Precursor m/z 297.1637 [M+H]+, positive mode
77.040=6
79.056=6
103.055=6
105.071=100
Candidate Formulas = C15H21F5 (+0.3 ppm), C12H25FN2O3S (-1.9 ppm), C15H24N2O2S (+1.9 ppm), C14H26ClFO3 (+3.3 ppm), C17H22F2O2 (-8.0 ppm); 22 CHNOPSFCl formulas within 10 ppm
Formula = C15H24N2O2S
Precursor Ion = C15H25N2O2S+
Fragments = 105.071 C8H9+; 103.055 C8H7+; 79.056 C6H7+; 77.040 C6H5+
Diagnostic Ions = 77.040 = phenyl
Smiles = CCS(=O)(=O)NC1CCN(Cc2ccccc2C)CC1
Instrument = Bruker timsTOF Pro 2
Collision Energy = 40 eV
Ccs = 166.9
